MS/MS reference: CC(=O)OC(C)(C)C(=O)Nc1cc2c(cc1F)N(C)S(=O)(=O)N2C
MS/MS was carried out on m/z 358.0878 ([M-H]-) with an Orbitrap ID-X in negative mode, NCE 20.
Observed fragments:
# strong (over 30%)
252.114
# medium (5 to 30%)
59.013,166.077,234.104,294.125 [C14H17FN3O3-],322.045
# weak (up to 5%)
174.066
